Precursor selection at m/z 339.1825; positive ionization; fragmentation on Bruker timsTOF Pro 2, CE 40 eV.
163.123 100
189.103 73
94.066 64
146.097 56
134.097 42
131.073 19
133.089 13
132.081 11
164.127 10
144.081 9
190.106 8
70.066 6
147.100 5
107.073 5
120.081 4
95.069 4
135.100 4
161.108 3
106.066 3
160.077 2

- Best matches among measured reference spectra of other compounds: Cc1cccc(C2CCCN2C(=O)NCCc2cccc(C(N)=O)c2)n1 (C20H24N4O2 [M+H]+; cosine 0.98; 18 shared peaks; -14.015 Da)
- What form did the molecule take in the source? [M+H]+
- Which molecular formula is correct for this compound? C19H22N4O2
- Which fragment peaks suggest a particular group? 70.066 = pyrrolinium (proline/pyrrolidine immonium)
- 2D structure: c1(CNC(=O)N2CCCC2c2cccc(C)n2)ccc(C(N)=O)cc1
- State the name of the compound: N-[(4-carbamoylphenyl)methyl]-2-(6-methylpyridin-2-yl)pyrrolidine-1-carboxamide
